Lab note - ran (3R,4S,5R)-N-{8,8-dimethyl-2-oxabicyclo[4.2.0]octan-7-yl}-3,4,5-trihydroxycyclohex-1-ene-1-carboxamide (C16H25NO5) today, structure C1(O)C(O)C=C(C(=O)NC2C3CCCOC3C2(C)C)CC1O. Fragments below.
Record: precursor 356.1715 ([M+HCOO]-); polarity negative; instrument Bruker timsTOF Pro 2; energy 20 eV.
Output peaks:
111.0447(23) [C6H7O2-]; 236.1298(7) [C13H18NO3-]; 266.1404(8) [C14H20NO4-]; 274.1448(38) [C16H20NO3-]; 292.1551(100) [C16H22NO4-]; 310.1656(95) [C16H24NO5-]; 356.1713(46)
CCS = 183.5
